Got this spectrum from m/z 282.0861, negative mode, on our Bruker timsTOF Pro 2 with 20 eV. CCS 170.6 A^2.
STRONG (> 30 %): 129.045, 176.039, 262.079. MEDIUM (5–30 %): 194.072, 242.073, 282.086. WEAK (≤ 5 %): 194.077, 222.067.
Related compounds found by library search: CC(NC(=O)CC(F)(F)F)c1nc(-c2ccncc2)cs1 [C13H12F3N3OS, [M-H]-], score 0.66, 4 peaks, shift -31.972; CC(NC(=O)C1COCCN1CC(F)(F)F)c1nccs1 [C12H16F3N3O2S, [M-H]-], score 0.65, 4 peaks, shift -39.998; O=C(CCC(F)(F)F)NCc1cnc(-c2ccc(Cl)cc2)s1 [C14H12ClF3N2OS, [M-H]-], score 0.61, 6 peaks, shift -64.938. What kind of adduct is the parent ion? [M-H]-. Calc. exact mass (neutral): 283.0932. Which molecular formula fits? C13H12F3N3O. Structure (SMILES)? c1cnc2ccncc2c1C(=O)NCCCC(F)(F)F. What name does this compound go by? N-(4,4,4-trifluorobutyl)-1,6-naphthyridine-4-carboxamide.
